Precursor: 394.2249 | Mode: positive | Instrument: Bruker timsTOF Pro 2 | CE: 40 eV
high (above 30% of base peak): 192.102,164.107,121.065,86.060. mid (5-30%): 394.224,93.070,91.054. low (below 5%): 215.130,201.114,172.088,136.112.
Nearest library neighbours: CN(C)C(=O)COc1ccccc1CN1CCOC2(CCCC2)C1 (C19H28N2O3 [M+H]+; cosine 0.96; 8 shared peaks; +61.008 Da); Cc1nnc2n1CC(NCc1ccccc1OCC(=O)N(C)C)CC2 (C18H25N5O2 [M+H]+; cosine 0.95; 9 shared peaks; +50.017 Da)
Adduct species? [M+H]+
Candidate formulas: C17H30F3N5S (+0.6 ppm), C22H27N5O2 (+2.9 ppm), C14H31N7O4S (+4.6 ppm); 46 CHNOPSFCl formulas within 10 ppm
Provide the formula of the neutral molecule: C22H27N5O2
Elemental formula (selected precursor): C22H28N5O2+
Which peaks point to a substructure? 91.054 = benzyl/tropylium
double_bond_equivalents: 12
Contained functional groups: amide, tertiary amine, benzene ring, pyridine, piperidine
Structure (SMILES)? CN(C)C(=O)COc1ccccc1CN1CCCC(c2nnc3ccccn23)C1
